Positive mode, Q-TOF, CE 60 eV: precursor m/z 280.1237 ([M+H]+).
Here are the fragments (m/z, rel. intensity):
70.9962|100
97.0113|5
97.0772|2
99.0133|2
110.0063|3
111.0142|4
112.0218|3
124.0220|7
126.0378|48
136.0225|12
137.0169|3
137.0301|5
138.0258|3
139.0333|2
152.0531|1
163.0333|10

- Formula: C12H17N5OS
- Putative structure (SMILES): CCc1nc(Cn2cc(CN(C)C(C)=O)nn2)cs1
